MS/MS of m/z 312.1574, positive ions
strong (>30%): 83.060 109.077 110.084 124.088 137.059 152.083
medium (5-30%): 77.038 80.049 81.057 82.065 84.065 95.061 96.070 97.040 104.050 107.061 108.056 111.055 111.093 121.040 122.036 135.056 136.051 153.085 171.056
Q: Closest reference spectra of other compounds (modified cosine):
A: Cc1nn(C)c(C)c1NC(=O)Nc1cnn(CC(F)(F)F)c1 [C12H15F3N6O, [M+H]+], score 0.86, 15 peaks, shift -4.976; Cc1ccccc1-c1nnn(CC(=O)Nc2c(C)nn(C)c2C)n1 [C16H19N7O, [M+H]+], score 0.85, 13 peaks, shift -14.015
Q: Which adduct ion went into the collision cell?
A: [M+H]+
Q: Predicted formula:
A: C15H17N7O
Q: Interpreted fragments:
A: 152.083 C7H10N3O+; 136.051 C6H6N3O+; 124.088 C6H10N3+; 111.093 C6H11N2+; 110.084 C6H10N2+; 109.077 C6H9N2+; 95.061 C5H7N2+; 77.038 C6H5+
Q: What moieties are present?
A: amide, benzene ring, pyrazole
Q: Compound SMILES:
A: Cc1nn(C)c(C)c1NC(=O)Cn1nnc(-c2ccccc2)n1
Q: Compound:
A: 2-(5-phenyl-2H-1,2,3,4-tetrazol-2-yl)-N-(1,3,5-trimethyl-1H-pyrazol-4-yl)acetamide
Q: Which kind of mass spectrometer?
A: Bruker timsTOF Pro 2
Q: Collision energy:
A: 60 eV
Q: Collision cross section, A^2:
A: 181.6
